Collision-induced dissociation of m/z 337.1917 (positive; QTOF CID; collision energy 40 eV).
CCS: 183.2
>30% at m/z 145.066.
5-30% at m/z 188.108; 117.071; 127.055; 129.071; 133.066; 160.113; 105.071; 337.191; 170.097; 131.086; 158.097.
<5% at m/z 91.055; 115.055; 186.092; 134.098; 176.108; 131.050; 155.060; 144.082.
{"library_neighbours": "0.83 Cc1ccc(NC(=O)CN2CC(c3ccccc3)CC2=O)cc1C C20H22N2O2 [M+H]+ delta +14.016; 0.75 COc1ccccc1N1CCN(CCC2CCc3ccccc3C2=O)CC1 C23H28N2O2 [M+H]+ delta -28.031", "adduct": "[M+H]+", "neutral_mass": "336.1838", "candidate_formulas": "C21H24N2O2 (+1.9 ppm), C14H21FN8O (+6.5 ppm), C10H24N8O5 (-7.6 ppm), C19H23F3N2 (+9.2 ppm); 31 CHNOPSFCl formulas within 10 ppm", "formula": "C21H24N2O2", "precursor_ion": "C21H25N2O2+", "fragments": "188.108 C12H14NO+, 145.066 C10H9O+, 129.071 C10H9+, 127.055 C10H7+, 117.071 C9H9+", "smiles": "CN1CC(C(=O)NC2COc3ccccc3C2)C(c2ccccc2)C1"}
